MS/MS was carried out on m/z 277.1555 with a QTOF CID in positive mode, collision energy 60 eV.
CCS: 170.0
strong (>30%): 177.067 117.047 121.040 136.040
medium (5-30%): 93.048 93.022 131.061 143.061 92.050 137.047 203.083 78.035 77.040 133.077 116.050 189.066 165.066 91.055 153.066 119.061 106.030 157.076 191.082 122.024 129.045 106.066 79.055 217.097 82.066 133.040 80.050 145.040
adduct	[M+H]+
formula	C15H20N2O3
smiles	COC(=O)c1ccc(N2CC(C)OC(C3CC3)C2)nc1
name	methyl 6-(2-cyclopropyl-6-methylmorpholin-4-yl)pyridine-3-carboxylate
